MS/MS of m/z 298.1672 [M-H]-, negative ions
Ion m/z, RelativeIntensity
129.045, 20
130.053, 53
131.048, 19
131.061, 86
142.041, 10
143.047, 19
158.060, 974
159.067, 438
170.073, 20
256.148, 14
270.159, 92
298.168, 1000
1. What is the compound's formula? C16H21N5O
2. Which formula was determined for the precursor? C16H20N5O-
3. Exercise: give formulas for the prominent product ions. 270.159 C16H20N3O-; 159.067 C8H7N4-; 158.060 C10H8NO-
4. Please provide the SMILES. O=C(CCC1CCNCC1)Nc1ccc(-c2ncn[nH]2)cc1
5. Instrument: Bruker timsTOF Pro 2
6. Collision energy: 40 eV
7. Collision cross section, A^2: 181.3
